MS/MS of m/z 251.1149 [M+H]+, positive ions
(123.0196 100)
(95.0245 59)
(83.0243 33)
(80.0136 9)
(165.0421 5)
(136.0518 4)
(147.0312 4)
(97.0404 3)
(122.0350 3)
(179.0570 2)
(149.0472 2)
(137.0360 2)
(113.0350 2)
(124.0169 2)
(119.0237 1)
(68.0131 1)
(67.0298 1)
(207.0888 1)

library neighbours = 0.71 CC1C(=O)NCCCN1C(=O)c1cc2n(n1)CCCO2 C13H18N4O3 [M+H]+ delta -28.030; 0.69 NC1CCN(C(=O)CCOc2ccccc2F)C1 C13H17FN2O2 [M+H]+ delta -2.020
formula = C11H14N4O3
smiles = CCCn1nc(-c2nc(COC)no2)ccc1=O
instrument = Bruker timsTOF Pro 2
collision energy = 40 eV
